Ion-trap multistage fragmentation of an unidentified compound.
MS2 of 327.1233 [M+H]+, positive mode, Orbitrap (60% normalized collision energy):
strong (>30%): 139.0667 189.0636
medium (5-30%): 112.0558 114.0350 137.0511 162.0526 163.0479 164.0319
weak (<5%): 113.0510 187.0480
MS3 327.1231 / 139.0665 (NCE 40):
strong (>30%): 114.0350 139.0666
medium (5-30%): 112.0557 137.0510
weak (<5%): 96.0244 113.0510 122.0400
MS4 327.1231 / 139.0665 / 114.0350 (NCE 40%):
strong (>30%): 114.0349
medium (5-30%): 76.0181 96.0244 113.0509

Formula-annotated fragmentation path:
C15H15F4N4+, minus C8H7F3N2 gives C7H8FN2+
{"formula": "C15H14F4N4", "smiles": "C1CN(c2ccc(C(F)(F)F)cn2)CCN1c1ccc(F)cn1"}
